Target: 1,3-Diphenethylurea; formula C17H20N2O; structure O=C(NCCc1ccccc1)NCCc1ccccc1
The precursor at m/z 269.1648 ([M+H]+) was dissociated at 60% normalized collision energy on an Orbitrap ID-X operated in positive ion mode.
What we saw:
79.0538/85
95.0487/24
103.0538/60
105.0694/1000
